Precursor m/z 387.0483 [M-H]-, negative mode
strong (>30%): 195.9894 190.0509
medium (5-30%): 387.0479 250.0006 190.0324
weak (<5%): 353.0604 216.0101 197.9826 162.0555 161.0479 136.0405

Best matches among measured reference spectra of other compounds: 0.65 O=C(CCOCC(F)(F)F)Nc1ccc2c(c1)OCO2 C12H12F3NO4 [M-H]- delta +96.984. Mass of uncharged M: 388.0551. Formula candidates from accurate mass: C18H16N2O4S2 (+1.1 ppm), C11H17ClF4O8 (+2.0 ppm), C14H17Cl2F3N2O3 (-3.2 ppm); 219 CHNOPSFCl formulas within 10 ppm. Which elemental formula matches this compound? C18H16N2O4S2. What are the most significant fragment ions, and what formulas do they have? 250.0006 C11H8NO2S2-; 195.9894 C8H6NOS2-; 190.0509 C10H8NO3-; 190.0324 C10H8NOS-. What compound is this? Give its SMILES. O=C(CCSCc1csc(-c2ccco2)n1)Nc1ccc2c(c1)OCO2. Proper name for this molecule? N-(1,3-dioxaindan-5-yl)-3-({[2-(furan-2-yl)-1,3-thiazol-4-yl]methyl}sulfanyl)propanamide. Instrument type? Bruker timsTOF Pro 2. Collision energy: 20 eV. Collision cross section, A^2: 196.4.
